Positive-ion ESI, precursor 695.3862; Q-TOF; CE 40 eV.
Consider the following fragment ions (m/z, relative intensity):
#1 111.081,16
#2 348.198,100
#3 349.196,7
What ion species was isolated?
[2M+H]+
Top-ranked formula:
C20H26FNO3
Key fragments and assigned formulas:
111.081 C7H11O+
Which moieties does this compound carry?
amide; benzene ring; aryl fluoride
Can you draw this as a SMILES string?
CC1(C(=O)NCC2(c3cccc(F)c3)CCOCC2)CC2CCC1O2
